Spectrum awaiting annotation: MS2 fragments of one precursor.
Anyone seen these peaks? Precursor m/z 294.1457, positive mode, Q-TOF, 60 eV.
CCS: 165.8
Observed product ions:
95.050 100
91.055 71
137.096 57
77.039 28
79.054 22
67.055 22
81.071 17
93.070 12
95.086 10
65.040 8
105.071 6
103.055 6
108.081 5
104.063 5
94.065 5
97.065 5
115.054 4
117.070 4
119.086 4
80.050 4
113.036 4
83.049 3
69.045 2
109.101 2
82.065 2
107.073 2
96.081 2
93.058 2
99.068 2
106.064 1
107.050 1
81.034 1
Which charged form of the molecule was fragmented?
[M+H]+
What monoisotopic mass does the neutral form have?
293.1376
How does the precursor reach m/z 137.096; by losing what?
C5H7N3O3
MolecularFormula:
C14H19N3O4
Structure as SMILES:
n1(CC(=O)N2CC3(CCCO3)C2C2CC2)nc(C)oc1=O
Compound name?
3-(2-{1-cyclopropyl-5-oxa-2-azaspiro[3.4]octan-2-yl}-2-oxoethyl)-5-methyl-2,3-dihydro-1,3,4-oxadiazol-2-one
